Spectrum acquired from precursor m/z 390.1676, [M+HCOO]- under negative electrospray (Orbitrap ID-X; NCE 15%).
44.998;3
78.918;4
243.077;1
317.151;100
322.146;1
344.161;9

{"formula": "C18H23N3O4", "precursor_ion": "C19H24N3O6-", "fragments": "344.161 C18H22N3O4-, 317.151 C17H21N2O4-, 44.998 CHO2-", "groups": "nitrile, carbamate, benzene ring, pyrrolidine", "smiles": "CC(C)(C)OC(=O)NC1(C#N)CCN(C(=O)OCc2ccccc2)C1"}
